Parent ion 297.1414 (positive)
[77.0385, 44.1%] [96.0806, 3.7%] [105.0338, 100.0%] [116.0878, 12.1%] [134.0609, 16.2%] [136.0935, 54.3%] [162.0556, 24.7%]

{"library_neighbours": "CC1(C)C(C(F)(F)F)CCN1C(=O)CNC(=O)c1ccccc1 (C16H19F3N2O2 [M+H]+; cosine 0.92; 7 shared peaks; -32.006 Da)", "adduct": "[M+H]+", "neutral_mass": "296.1336", "formula": "C15H18F2N2O2", "fragments": "162.0556 C9H8NO2+; 136.0935 C6H12F2N+; 116.0878 C6H11FN+; 105.0338 C7H5O+; 77.0385 C6H5+", "rdbe": "7", "groups": "amide, benzene ring, piperidine", "smiles": "O=C(CNC(=O)c1ccccc1)N1CCC(F)(F)C(C)C1", "name": "N-[2-(4,4-difluoro-3-methylpiperidin-1-yl)-2-oxoethyl]benzamide", "instrument": "Bruker timsTOF Pro 2", "collision_energy": "stepped 20/40/60 eV", "ccs": "167.4"}
